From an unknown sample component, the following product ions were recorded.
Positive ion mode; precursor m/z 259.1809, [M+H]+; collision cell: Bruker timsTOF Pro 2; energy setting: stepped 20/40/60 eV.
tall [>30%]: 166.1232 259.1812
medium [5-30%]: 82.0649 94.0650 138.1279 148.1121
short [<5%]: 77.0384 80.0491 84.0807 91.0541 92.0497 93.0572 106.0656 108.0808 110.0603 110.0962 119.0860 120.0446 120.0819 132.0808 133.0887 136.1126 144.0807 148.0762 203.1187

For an [M+H]+ ion, the uncharged species has mass 259.1809 - 1.0073 = 258.1736 Da.
7 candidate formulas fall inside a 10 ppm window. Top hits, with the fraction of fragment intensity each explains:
C16H22N2O +1.6 ppm, 99%
C13H23FN2O2 -2.8 ppm, 84%
C6H20F2N8O +3.1 ppm, 63%
C16H22N2O (+1.6 ppm, RDBE 7) gives the best fit to the product ions.
Assigned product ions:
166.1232 C10H16NO+, loss of C6H7N
148.1121 C10H14N+, loss of C6H9NO
138.1279 C9H16N+, loss of C7H7NO
136.1126 C9H14N+, loss of C7H9NO
108.0808 C7H10N+, loss of C9H13NO
94.0650 C6H8N+, loss of C10H15NO
82.0649 C5H8N+, loss of C11H15NO
We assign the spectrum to 1-(2-methylprop-2-en-1-yl)-N-phenylpiperidine-4-carboxamide, formula C16H22N2O, SMILES C=C(C)CN1CCC(C(=O)Nc2ccccc2)CC1.
